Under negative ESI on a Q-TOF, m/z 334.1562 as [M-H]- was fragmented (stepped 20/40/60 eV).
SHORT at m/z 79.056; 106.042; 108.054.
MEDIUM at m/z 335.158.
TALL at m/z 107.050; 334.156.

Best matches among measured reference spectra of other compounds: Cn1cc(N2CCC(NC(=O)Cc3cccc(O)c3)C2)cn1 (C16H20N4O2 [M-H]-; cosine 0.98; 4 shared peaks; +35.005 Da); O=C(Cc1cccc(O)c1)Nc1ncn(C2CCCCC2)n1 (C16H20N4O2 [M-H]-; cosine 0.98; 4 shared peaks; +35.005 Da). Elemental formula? C20H21N3O2. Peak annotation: 107.050 C7H7O-; 79.056 C6H7-. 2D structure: c1cc(O)cc(CC(=O)NCc2ccccc2-n2nc(C)cc2C)c1. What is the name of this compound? N-{[2-(3,5-dimethyl-1H-pyrazol-1-yl)phenyl]methyl}-2-(3-hydroxyphenyl)acetamide.
